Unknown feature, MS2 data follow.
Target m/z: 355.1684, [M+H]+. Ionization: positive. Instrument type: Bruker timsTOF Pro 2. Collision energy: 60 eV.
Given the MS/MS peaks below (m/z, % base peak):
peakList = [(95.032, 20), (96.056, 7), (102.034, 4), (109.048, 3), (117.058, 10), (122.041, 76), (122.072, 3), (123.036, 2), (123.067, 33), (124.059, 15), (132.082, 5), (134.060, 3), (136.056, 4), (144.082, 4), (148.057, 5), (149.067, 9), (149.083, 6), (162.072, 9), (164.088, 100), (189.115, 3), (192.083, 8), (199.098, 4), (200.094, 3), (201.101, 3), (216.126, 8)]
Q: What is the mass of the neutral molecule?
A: 354.1604
Q: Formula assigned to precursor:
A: C18H20FN6O+
Q: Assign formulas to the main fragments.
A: 199.098 C11H11N4+; 192.083 C11H11FNO+; 164.088 C10H11FN+; 162.072 C10H9FN+; 148.057 C9H7FN+; 136.056 C8H7FN+; 122.041 C7H5FN+; 95.032 C6H4F+
Q: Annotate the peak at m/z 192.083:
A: C11H11FNO+
Q: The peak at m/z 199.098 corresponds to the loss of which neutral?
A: C7H9FN2O
Q: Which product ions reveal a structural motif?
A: 109.048 = fluorobenzyl
Q: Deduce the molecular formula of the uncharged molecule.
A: C18H19FN6O
Q: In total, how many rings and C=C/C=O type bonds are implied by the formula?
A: 12
Q: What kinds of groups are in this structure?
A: lactam; benzene ring; pyrimidine; aryl fluoride
Q: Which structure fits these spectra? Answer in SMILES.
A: CCc1cc(NC2CCCN(c3ccccc3F)C2=O)n2ncnc2n1
